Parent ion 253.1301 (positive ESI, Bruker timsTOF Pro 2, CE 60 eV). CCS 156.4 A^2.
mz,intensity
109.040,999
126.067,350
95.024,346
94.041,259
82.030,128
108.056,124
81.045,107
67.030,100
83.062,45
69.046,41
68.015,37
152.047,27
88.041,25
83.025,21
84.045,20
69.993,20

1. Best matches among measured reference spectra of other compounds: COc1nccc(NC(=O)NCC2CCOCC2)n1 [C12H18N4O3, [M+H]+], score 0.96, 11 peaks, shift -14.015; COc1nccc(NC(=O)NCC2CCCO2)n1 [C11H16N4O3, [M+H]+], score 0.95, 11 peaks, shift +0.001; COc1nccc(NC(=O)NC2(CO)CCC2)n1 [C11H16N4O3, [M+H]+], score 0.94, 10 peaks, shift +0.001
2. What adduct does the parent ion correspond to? [M+H]+
3. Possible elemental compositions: C11H16N4O3 (+2.3 ppm), C11H24O2S2 (+4.2 ppm), C6H17ClN8O (+5.7 ppm), C9H13FN8 (-7.5 ppm); 11 CHNOPSFCl formulas within 10 ppm
4. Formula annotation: C11H16N4O3
5. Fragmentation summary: 126.067 C5H8N3O+; 109.040 C5H5N2O+; 95.024 C4H3N2O+; 94.041 C4H4N3+; 82.030 C4H4NO+
6. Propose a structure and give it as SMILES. COc1nccc(NC(=O)N(CCO)C2CC2)n1
7. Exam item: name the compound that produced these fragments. 3-cyclopropyl-3-(2-hydroxyethyl)-1-(2-methoxypyrimidin-4-yl)urea
